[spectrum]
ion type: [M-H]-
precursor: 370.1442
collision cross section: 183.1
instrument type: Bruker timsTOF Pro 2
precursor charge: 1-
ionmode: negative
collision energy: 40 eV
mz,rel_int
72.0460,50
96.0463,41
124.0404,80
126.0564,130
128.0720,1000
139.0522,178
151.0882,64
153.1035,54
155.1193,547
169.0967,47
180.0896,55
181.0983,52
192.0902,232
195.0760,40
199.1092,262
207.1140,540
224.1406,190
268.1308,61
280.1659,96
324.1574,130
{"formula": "C16H25N3O5S", "smiles": "N1(C(=O)CN(C)C(=O)C2CSCN2C(=O)CC)CCCC(C(=O)O)C1"}
